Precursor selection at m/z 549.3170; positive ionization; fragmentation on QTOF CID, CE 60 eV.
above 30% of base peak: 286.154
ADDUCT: [2M+Na]+
FORMULA: C14H21N3O2
PRECURSOR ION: C28H42N6NaO4+
